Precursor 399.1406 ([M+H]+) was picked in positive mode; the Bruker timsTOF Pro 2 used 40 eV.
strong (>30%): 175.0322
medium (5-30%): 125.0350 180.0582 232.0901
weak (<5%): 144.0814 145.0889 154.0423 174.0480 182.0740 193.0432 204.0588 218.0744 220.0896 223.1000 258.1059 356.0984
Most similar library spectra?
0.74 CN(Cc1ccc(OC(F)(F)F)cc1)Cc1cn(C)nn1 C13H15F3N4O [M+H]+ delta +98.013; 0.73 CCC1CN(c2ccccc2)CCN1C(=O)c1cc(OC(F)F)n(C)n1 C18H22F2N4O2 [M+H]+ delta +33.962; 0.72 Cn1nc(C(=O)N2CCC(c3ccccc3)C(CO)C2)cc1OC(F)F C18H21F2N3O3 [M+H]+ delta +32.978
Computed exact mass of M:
398.1321
Formula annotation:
C18H21ClF2N4O2
Which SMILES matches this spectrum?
Cc1c(Cl)cccc1N1CCCN(C(=O)c2cc(OC(F)F)n(C)n2)CC1
